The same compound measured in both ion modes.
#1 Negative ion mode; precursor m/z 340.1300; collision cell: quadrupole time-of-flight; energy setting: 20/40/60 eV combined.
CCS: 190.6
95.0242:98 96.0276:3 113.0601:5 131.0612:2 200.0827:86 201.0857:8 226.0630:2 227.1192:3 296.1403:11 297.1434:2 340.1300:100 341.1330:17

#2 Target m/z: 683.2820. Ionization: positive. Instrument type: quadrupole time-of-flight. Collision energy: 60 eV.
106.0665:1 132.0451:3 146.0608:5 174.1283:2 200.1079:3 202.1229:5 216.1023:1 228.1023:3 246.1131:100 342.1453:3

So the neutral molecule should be 341.1373 from 340.1300 as [M-H]-; 341.1374 from 683.2820 as [2M+H]+.
Which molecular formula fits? C18H19N3O4. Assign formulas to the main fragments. from the [M-H]- precursor, 296.1403 C17H18N3O2-, 200.0827 C11H10N3O-, 113.0601 C6H9O2-, 95.0242 C4H3N2O-. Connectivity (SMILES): CC1(C)CC1(C(=O)O)C(=O)Nc1cccc(Cn2cccnc2=O)c1.
